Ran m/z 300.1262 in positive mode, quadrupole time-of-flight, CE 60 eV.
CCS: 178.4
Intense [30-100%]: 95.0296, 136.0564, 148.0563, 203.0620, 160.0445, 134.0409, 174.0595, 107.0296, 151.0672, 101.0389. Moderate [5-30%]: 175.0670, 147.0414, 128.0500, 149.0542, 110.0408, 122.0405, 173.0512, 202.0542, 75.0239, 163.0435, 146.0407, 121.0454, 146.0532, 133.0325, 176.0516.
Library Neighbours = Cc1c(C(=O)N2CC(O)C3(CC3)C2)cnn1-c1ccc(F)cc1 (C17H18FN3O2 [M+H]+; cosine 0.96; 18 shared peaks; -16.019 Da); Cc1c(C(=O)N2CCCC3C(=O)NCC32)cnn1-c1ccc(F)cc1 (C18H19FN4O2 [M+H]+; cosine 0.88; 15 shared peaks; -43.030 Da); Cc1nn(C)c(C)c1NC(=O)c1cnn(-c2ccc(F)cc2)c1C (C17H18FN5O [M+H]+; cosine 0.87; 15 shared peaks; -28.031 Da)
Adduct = [M+H]+
Candidate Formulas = C7H16ClF2N9 (+1.3 ppm), C15H14FN5O (+2.3 ppm), C9H16F3N5O3 (-5.4 ppm), C10H14F5N5 (+6.6 ppm); 30 CHNOPSFCl formulas within 10 ppm
Formula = C15H14FN5O
Fragments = 203.0620 C11H8FN2O+; 175.0670 C10H8FN2+; 174.0595 C10H7FN2+; 160.0445 C9H5FN2+; 95.0296 C6H4F+
Rdbe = 11
Groups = amide, benzene ring, pyrazole, aryl fluoride
Smiles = Cc1c(C(=O)Nc2cnn(C)c2)cnn1-c1ccc(F)cc1
Name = 1-(4-fluorophenyl)-5-methyl-N-(1-methyl-1H-pyrazol-4-yl)-1H-pyrazole-4-carboxamide
